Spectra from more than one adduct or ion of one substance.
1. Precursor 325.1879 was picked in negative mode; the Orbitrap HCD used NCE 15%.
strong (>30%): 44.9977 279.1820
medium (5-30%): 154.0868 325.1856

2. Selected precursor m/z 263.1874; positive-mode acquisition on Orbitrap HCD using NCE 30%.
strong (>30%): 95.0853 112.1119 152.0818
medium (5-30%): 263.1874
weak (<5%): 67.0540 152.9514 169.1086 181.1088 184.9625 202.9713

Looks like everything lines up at 280.1897 from 325.1879 as [M+HCOO]-, 280.1907 from 263.1874 as [M+H-H2O]+ neutral.
Q: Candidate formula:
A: C14H24N4O2
Q: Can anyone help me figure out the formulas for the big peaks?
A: from the [M+H-H2O]+ precursor, 181.1088 C8H13N4O+, 169.1086 C7H13N4O+, 152.0818 C7H10N3O+, 112.1119 C7H14N+, 95.0853 C7H11+
Q: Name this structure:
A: 3-(3-ethyl-1-methyl-1H-pyrazol-4-yl)-1-[(1-hydroxycyclohexyl)methyl]urea
Q: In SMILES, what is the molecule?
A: C1CCCC(O)(CNC(=O)Nc2cn(C)nc2CC)C1
